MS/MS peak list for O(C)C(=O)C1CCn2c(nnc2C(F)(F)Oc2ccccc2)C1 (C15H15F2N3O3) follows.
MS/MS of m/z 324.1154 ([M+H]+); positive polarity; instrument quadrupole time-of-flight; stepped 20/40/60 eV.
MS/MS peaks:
324.1160 100 C15H16F2N3O3+
244.0886 17 C13H11FN3O+
170.0530 15 C7H6F2N3+
172.0687 14 C7H8F2N3+
77.0386 13 C6H5+
264.0950 6 C13H12F2N3O+
231.0817 6
148.0512 6
304.1096 6 C15H15FN3O3+
196.0879 4 C9H11FN3O+
224.0823 4 C13H10N3O+
228.0784 4 C9H11FN3O3+
230.0743 3 C9H10F2N3O2+
152.0622 3 C7H7FN3+
78.0338 3
168.0572 2 C7H7FN3O+
145.0403 2
